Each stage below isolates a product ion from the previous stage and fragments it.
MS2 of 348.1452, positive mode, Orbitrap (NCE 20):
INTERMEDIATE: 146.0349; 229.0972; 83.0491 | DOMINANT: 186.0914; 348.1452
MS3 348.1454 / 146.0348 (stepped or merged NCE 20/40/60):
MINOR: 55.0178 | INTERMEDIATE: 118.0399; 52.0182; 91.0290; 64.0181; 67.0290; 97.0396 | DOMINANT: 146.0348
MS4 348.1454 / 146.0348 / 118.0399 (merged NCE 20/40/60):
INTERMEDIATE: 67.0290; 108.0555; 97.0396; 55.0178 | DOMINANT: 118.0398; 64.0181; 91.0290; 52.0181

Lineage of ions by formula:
C19H18N5O2+, minus C12H14N2O gives C7H4N3O+, minus CO gives C6H4N3+
Note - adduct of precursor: [M+H]+. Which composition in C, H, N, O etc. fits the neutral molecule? C19H17N5O2. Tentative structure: Cc1oc(-c2ccccc2)nc1CCNC(=O)c1cnn2ccncc12.
